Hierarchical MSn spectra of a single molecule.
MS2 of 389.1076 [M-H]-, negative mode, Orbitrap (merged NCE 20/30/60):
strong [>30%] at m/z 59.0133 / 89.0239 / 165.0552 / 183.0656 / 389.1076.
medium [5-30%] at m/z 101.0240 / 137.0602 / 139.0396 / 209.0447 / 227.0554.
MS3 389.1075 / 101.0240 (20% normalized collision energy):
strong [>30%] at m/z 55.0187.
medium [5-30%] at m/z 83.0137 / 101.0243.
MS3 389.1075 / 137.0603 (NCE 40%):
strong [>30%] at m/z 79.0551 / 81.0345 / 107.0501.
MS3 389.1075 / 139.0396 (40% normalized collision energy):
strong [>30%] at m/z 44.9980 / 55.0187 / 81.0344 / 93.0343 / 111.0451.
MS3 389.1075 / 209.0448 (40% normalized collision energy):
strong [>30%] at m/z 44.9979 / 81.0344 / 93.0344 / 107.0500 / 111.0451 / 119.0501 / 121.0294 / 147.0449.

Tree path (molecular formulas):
C16H21O11-, minus C12H16O8 gives C4H5O3-
C16H21O11-, minus C8H12O9 gives C8H9O2-
C16H21O11-, minus C9H14O8 gives C7H7O3-
C16H21O11-, minus C6H12O6 gives C10H9O5-
From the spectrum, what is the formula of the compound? C16H22O11
Molecular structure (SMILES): O=C(O)C1=COC(OC2OC(CO)C(O)C(O)C2O)C2C(CO)=CC(O)C12
Compound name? Deacetylasperulosidic acid
